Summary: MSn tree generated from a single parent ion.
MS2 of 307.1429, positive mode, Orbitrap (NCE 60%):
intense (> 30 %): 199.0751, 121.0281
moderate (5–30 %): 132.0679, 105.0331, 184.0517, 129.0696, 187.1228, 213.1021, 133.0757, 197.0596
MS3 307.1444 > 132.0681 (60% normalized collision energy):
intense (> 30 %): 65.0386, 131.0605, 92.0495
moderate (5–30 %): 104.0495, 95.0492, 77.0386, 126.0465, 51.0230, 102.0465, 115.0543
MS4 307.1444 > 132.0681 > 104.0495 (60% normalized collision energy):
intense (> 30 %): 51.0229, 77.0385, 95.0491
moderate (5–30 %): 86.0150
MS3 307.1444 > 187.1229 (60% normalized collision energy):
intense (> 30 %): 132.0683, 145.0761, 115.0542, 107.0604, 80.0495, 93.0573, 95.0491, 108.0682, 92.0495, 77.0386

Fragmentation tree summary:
C19H19N2O2+ -(C11H11O2)-> C8H8N2+ -(CH2N)-> C7H6N+
C19H19N2O2+ -(C7H4O2)-> C12H15N2+
{"adduct": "[M+H]+", "formula": "C19H18N2O2", "smiles": "C12CCCC(Nc3ccccc3N)=C1C(=O)c1ccccc1O2"}
